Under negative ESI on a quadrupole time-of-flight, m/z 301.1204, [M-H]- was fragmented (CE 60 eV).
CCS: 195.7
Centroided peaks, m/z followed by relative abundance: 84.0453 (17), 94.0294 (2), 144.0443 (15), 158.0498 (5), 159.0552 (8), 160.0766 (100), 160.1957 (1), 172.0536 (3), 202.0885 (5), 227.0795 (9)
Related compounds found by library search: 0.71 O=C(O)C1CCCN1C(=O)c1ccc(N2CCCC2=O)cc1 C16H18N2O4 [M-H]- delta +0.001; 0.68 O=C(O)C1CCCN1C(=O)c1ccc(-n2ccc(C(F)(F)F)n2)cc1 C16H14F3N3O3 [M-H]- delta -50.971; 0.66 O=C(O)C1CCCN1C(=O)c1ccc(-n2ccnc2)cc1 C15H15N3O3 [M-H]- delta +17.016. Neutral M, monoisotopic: 302.1267. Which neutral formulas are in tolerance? C9H18N8O2S (+1.1 ppm), C16H18N2O4 (+3.4 ppm), C11H24F2N2OS2 (-7.1 ppm); 40 CHNOPSFCl formulas within 10 ppm. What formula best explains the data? C16H18N2O4. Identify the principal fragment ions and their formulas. 202.0885 C12H12NO2-; 172.0536 C11H8O2-; 160.0766 C10H10NO-; 158.0498 C9H6N2O-; 84.0453 C4H6NO-. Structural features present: carboxylic acid, amide, lactam, benzene ring. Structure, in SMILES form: O=C(NC1(C(=O)O)CCC1)c1ccc(N2CCCC2=O)cc1.
